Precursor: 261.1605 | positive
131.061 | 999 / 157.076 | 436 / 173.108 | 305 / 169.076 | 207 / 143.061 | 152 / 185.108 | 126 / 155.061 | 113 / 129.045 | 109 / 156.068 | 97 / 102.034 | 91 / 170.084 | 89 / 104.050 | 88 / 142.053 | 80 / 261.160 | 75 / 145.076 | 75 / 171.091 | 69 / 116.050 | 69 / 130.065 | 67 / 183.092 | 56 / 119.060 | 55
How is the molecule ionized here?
[M+H]+
Which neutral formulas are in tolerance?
C12H21FN2O3 (-1.5 ppm), C15H20N2O2 (+2.9 ppm), C14H25ClO2 (-4.2 ppm), C10H20F4N2O (+7.9 ppm), C8H17FN8O (+8.8 ppm); 8 CHNOPSFCl formulas within 10 ppm
Proposed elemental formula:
C15H20N2O2
Write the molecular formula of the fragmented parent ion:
C15H21N2O2+
How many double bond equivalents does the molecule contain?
7
What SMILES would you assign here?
COCC1CN(c2ccc(C#N)cc2)CC(C)(C)O1
Which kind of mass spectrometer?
Bruker timsTOF Pro 2
Which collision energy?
40 eV
